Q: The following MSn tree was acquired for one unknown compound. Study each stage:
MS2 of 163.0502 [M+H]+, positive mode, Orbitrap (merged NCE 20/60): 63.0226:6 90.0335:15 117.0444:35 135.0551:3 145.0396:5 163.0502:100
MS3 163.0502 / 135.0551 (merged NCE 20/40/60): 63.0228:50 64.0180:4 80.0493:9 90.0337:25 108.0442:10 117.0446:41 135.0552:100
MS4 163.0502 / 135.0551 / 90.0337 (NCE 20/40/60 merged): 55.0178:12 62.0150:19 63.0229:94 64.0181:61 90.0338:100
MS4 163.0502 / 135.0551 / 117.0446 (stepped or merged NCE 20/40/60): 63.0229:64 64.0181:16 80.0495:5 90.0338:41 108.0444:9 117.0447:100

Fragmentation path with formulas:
C8H7N2O2+, minus CO gives C7H7N2O+, minus CH3NO gives C6H4N+
C8H7N2O2+, minus CO gives C7H7N2O+, minus H2O gives C7H5N2+
1. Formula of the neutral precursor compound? C8H6N2O2
2. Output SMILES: O=C(O)c1c[nH]c2cccnc12
